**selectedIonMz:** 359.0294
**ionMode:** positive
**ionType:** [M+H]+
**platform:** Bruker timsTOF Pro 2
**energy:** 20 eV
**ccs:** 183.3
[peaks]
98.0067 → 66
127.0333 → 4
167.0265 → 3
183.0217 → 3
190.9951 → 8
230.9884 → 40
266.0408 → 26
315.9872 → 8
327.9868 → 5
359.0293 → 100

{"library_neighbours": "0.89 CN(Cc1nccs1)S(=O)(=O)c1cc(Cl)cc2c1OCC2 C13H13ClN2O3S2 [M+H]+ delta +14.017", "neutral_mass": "358.0213", "formula": "C14H15ClN2O3S2", "fragments": "327.9868 C13H11ClNO3S2+, 315.9872 C12H11ClNO3S2+, 230.9884 C9H8ClO3S+, 167.0265 C9H8ClO+, 127.0333 C5H7N2S+, 98.0067 C4H4NS+", "neutral_losses": "CH5N (methylamine) to 327.9868", "smiles": "s1ccnc1CN(C)S(=O)(=O)c1cc(Cl)c2c(c1)CC(C)O2"}
